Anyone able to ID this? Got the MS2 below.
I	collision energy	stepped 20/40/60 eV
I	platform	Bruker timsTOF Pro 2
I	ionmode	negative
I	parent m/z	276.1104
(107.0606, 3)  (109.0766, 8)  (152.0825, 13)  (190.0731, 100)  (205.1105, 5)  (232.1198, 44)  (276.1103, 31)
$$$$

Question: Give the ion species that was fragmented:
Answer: [M-H]-
Question: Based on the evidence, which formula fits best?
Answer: C12H15N5O3
Question: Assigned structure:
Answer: c1(NC(=O)c2ccn(C(C)C)n2)cnn(CC(=O)O)c1
